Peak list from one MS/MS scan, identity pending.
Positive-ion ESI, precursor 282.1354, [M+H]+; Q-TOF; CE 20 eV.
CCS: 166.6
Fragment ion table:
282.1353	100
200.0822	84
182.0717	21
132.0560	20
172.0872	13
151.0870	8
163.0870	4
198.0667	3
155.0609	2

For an [M+H]+ ion, the uncharged species has mass 282.1354 - 1.0073 = 281.1281 Da.
Mass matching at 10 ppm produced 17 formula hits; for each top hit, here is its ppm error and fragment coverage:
C7H17ClFN9 +0.6 ppm, 72%
C15H15N5O +1.6 ppm, 100%
C12H16FN5O2 -2.4 ppm, 29%
C13H20N3O2P -4.2 ppm, 29%
Best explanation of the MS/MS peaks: C15H15N5O (+1.6 ppm, RDBE 11).
Key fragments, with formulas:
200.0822 C11H10N3O+, loss of C4H6N2
172.0872 C10H10N3+, loss of C5H6N2O
163.0870 C9H11N2O+, loss of C6H5N3
151.0870 C8H11N2O+, loss of C7H5N3
132.0560 C7H6N3+, loss of C8H10N2O
Which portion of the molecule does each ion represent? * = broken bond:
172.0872 *C1CCN(c2ncccc2C#N)C1
163.0870 *CCC(C*)c1nc(C2CC2)no1
The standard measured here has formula C15H15N5O and structure N#Cc1cccnc1N1CCC(c2nc(C3CC3)no2)C1.
